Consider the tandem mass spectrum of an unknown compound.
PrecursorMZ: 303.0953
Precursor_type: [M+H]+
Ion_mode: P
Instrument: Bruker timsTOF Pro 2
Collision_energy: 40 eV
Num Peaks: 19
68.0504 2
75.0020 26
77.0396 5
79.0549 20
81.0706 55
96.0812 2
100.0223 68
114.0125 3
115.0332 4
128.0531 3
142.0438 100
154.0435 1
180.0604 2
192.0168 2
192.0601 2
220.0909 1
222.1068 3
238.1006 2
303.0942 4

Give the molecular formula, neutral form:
C11H18N4O2S2
SMILES:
NS(=O)(=O)CC1CCC(Nc2nc(C3CC3)ns2)C1
